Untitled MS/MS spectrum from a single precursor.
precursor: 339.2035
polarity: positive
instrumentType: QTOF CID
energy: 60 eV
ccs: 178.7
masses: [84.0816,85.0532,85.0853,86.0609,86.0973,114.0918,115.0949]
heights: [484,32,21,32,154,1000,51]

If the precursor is [M+H]+, then M = 339.2035 - 1.0073 = 338.1962 Da.
Entry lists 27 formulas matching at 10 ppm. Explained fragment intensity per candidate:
C13H27FN4O5 -1.0 ppm, 96%
C16H26N4O4 +2.4 ppm, 96%
C14H31N2O5P -2.5 ppm, 96%
C21H26N2O2 -9.5 ppm, 96%
Same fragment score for C16H26N4O4 and C21H26N2O2; reported formula C16H26N4O4 (error +2.4 ppm, RDBE 6).
Main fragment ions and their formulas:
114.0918 C6H12NO+, loss of C10H15N3O3
86.0973 C5H12N+, loss of C11H15N3O4
86.0609 C4H8NO+, loss of C12H19N3O3
84.0816 C5H10N+, loss of C11H17N3O4
Compound: 4-ethyl-3-(3-{[5-(propan-2-yl)-1,3,4-oxadiazol-2-yl]methoxy}azetidine-1-carbonyl)morpholine. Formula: C16H26N4O4. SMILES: CCN1CCOCC1C(=O)N1CC(OCc2nnc(C(C)C)o2)C1.
